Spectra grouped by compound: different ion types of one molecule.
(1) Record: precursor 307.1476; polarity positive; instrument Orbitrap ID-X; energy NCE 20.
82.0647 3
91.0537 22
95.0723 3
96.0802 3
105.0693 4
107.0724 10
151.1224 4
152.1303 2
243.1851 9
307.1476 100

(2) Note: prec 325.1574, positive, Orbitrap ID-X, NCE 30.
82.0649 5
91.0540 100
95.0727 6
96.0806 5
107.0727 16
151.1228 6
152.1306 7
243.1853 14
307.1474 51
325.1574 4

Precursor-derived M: 324.1509 from 307.1476 as [M+H-H2O]+; 324.1501 from 325.1574 as [M+H]+.
1. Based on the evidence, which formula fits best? C16H24N2O3S
2. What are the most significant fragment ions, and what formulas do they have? from the [M+H-H2O]+ precursor, 151.1224 C9H15N2+; 107.0724 C7H9N+; 105.0693 C8H9+; 91.0537 C7H7+; 82.0647 C5H8N+
3. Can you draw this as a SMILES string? S(=O)(=O)(Cc1ccccc1)N1CCN(CC(O)C2CC2)CC1
4. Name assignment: 1-cyclopropyl-2-(4-phenylmethanesulfonylpiperazin-1-yl)ethan-1-ol
